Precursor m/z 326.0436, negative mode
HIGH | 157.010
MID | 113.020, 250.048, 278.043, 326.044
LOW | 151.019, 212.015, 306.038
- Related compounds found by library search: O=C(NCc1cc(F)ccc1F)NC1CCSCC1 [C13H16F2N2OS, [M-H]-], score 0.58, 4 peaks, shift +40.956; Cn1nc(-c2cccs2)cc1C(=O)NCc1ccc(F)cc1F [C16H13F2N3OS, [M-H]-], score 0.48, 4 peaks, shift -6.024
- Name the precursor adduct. [M-H]-
- What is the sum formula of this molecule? C15H9F4NO3
- Identify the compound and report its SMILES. c1cc(F)cc(F)c1C(=O)OCC(=O)Nc1cc(F)cc(F)c1
- MS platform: Orbitrap ID-X
- CE: NCE 20%
